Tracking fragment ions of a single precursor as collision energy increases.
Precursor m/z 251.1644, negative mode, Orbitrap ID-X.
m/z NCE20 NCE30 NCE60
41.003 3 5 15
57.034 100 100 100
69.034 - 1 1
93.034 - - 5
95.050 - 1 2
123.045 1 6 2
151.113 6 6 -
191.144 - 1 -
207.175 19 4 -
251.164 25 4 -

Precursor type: [M-H]-. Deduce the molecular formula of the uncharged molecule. C15H24O3. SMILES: C=C(C=CC(CCC(=O)O)C(C)C)CCC(C)=O.
